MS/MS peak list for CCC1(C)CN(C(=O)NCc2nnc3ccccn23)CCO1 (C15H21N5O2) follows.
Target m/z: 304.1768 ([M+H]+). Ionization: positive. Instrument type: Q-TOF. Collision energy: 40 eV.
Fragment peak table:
78.034 <2> 93.045 <3> 120.056 <10> 130.123 <3> 132.056 <70> 175.062 <100>
Collision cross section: 175.3
